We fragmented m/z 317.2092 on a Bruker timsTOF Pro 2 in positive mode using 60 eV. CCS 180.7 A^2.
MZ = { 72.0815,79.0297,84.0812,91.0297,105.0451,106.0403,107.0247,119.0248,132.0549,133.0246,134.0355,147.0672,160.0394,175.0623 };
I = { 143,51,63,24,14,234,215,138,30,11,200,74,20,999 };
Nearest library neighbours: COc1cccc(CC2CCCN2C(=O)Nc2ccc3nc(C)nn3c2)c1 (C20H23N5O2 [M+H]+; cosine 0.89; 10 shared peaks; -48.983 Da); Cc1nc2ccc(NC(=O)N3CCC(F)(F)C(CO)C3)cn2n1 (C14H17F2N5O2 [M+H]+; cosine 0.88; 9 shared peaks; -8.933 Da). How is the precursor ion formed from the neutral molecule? [M+H]+. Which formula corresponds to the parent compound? C16H24N6O. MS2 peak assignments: 175.0623 C8H7N4O+; 147.0672 C7H7N4+; 84.0812 C5H10N+; 79.0297 C4H3N2+; 72.0815 C4H10N+. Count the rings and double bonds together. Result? 8. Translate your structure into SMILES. CCN(C)CC1CCN(C(=O)Nc2ccc3nc(C)nn3c2)C1.
